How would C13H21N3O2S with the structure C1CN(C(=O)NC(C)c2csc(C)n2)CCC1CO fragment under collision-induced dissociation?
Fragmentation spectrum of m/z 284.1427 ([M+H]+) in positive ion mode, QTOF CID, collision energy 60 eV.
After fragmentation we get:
Tall (above 30% of base peak) | 85.011,126.038 [C6H8NS+]
Medium (5-30%) | 116.107 [C6H14NO+]
Short (below 5%) | 79.055 [C6H7+],81.070 [C6H9+],82.065 [C5H8N+],98.097 [C6H12N+]
Collision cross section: 166.5
